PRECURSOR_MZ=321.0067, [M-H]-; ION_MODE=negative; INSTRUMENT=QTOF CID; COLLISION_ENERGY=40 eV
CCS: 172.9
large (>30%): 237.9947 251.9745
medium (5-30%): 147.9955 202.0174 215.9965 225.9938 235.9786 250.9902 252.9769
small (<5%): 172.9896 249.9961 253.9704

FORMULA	C12H8Cl2N6O
SMILES	O=C(Nc1cc(-c2cc(Cl)cc(Cl)c2)[nH]n1)c1c[nH]nn1
